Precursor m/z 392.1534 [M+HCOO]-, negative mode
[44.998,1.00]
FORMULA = C19H25NO3S
SMILES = COc1ccc(CCC(=O)NCCC(CCO)c2cccs2)cc1
INSTRUMENT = Orbitrap ID-X
COLLISION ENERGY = 60% (normalized)
